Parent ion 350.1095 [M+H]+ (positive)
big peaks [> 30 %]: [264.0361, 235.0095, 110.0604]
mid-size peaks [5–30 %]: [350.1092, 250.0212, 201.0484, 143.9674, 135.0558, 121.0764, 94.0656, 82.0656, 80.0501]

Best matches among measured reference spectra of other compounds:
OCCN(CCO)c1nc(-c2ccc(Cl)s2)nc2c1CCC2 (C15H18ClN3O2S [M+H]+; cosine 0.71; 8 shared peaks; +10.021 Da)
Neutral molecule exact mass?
349.1016
Formula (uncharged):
C17H20ClN3OS
Best-matching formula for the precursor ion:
C17H21ClN3OS+
Structure, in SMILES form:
CC1CN(c2nc(-c3ccc(Cl)s3)nc3c2CCC3)CCC1O
Instrument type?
Bruker timsTOF Pro 2
Collision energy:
60 eV
Collision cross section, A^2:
183.6
